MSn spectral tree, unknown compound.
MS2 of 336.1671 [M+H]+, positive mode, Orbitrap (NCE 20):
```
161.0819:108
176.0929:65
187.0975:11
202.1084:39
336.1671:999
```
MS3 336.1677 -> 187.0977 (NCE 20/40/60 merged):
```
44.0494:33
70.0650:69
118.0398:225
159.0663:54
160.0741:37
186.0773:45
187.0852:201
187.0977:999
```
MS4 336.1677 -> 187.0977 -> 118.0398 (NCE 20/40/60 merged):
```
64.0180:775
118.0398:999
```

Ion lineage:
C16H18N9+ -(C6H7N5)-> C10H11N4+ -(C4H7N)-> C6H4N3+
{"formula": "C16H17N9", "smiles": "Cn1cnc2c(N3CCN(c4ncnc5cc[nH]c45)CC3)ncnc21"}
